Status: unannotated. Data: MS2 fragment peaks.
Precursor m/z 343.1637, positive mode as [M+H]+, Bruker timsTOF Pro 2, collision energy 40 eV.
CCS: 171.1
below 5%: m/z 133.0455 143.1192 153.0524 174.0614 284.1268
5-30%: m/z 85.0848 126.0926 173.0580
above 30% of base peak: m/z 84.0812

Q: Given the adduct [M+H]+, what is the neutral mass? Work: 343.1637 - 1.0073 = 342.1564 Da.
There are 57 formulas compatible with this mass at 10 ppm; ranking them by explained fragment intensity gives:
C12H19FN8O3 0.0 ppm, 96%
C14H22F4N2O3 -0.7 ppm, 96%
C17H21F3N2O2 +2.7 ppm, 96%
C15H18N8O2 +3.4 ppm, 96%
Fragments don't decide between C17H21F3N2O2 and C15H18N8O2 here. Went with C17H21F3N2O2 (+2.7 ppm, RDBE 7).
Main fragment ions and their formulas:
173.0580 C9H8F3+, loss of C8H14N2O2
126.0926 C7H12NO+, loss of C10H10F3NO
84.0812 C5H10N+, loss of C12H12F3NO2; tetrahydropyridinium (piperidine type)
Hence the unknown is NC(=O)CC1CCCCN1C(=O)CCc1ccc(C(F)(F)F)cc1, corresponding to C17H21F3N2O2.
